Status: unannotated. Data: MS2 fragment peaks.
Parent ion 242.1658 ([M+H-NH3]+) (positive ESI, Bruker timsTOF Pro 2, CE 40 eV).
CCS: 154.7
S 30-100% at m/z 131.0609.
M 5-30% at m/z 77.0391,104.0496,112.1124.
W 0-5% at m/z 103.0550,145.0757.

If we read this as [M+H-NH3]+, the neutral should be 242.1658 + 16.0193 = 258.1851 Da.
A 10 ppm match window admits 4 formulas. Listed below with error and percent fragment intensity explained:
C12H23FN4O -2.0 ppm, 13%
C15H22N4 +2.4 ppm, 100%
C14H27ClN2 -4.7 ppm, 81%
Alternative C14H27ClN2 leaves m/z 145.0757 unexplained; C15H22N4 annotates it as C9H9N2+.
Formula C15H22N4 matches the most product ion signal (+2.4 ppm, 7 rings plus double bonds).
Observed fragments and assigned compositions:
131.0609 C8H7N2+, loss of C7H13N
112.1124 C7H14N+, loss of C8H6N2
77.0391 C6H5+, loss of C9H15N3; phenyl
Explained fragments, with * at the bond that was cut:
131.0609 *Cc1n[nH]c2ccccc12
This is 1-[(1H-indazol-3-yl)methyl]azocan-3-amine (C15H22N4): NC1CCCCCN(Cc2n[nH]c3ccccc23)C1
